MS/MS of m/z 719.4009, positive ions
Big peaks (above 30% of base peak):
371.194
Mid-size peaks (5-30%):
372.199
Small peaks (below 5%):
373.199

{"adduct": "[2M+Na]+", "formula": "C19H28N2O4", "rdbe": "7", "instrument": "Bruker timsTOF Pro 2", "collision_energy": "40 eV", "ccs": "261.9"}
